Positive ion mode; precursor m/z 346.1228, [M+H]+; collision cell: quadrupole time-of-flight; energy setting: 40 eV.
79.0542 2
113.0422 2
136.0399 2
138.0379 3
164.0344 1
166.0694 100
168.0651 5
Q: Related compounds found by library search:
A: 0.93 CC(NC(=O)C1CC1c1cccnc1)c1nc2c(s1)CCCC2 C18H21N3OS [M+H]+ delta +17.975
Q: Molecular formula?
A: C17H19N3O3S
Q: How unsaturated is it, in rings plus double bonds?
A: 10
Q: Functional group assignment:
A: ester, amide, methoxy, pyridine, thiazole
Q: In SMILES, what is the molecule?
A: C1CCCc2nc(CCNC(=O)c3ccc(C(=O)OC)cn3)sc21
